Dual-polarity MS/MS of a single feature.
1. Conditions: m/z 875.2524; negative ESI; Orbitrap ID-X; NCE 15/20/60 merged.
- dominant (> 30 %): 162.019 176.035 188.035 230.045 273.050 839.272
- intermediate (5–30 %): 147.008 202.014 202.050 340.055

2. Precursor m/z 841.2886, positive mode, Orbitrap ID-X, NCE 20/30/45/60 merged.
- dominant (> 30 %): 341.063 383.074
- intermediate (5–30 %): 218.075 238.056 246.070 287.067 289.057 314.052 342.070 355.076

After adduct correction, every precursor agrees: 840.2830 from 875.2524 as [M+Cl]-, 840.2813 from 841.2886 as [M+H]+.
Formula: C42H45ClN8O7S
Fragments: from the [M+Cl]- precursor, 839.272 C42H44ClN8O7S-
Name: dBET6
Smiles: C(CCCCCCNC(=O)CC1N=C(c2ccc(Cl)cc2)c2c(sc(C)c2C)-n2c(C)nnc21)CNC(=O)COc1cccc2c1C(=O)N(C1CCC(=O)NC1=O)C2=O
